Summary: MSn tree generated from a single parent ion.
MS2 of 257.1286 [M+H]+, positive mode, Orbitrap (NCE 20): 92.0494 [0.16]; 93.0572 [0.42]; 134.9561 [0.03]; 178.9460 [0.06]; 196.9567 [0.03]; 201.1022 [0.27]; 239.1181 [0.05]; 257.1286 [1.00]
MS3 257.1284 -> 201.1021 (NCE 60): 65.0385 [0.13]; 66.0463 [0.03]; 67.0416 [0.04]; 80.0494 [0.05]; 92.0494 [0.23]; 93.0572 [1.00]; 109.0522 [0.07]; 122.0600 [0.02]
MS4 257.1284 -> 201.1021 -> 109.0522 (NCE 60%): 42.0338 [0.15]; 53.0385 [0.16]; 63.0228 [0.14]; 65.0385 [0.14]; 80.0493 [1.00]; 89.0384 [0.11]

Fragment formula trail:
C15H17N2O2+ -(C3H4O)-> C12H13N2O+ -(C6H6N)-> C6H7NO+
{"formula": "C15H16N2O2", "smiles": "CCC(=O)Nc1cccc(OCc2cccnc2)c1"}
